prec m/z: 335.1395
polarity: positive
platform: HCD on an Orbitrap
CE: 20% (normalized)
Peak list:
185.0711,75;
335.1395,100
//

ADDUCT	[M+H]+
NEUTRAL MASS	334.1317
CANDIDATE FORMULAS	C20H18N2O3 (+1.4 ppm), C17H22ClF3O (+3.3 ppm), C18H23O4P (-3.5 ppm); 32 CHNOPSFCl formulas within 5 ppm
FORMULA	C20H18N2O3
PRECURSOR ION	C20H19N2O3+
RDBE	13
SMILES	c12ccc(C(=O)OCC(=O)c3ccc(C)cc3)cc1nc(C)c(C)n2
